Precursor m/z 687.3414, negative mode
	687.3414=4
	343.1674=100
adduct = [2M-H]-
formula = C19H24N2O4
fragments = 343.1674 C19H23N2O4-
instrument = Bruker timsTOF Pro 2
collision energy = 20 eV
ccs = 267.3
